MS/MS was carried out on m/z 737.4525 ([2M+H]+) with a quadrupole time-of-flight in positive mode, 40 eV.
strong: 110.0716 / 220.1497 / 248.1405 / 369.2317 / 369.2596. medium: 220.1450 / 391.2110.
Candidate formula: C21H28N4O2
Structure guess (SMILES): Cc1ccc(CNC(=O)C(Cc2c[nH]cn2)NC(=O)C2CCCCC2)cc1
Compound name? 2-(cyclohexylformamido)-3-(1H-imidazol-4-yl)-N-[(4-methylphenyl)methyl]propanamide
